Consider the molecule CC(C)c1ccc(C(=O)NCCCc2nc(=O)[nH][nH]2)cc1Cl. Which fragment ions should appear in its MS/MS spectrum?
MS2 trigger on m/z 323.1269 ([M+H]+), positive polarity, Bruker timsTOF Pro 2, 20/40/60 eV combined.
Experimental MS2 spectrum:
peakList <- data.frame(mass_to_charge = c(323.1276, 181.0426, 166.0187, 153.0474, 138.0240, 126.0669, 125.0159, 117.0708, 115.0552, 91.0553),
  relInt = c(0.200, 1.000, 0.031, 0.040, 0.036, 0.040, 0.198, 0.053, 0.079, 0.035))
CCS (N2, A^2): 185.9
